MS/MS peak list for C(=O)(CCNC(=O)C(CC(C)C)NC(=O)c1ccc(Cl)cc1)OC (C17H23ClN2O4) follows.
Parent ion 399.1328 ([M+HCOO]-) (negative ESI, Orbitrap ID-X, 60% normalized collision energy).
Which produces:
S (> 30 %): 41.998	44.998	155.081. M (5–30 %): 82.065	111.000	150.010	154.005	206.073	210.018	224.083	250.062	267.089.
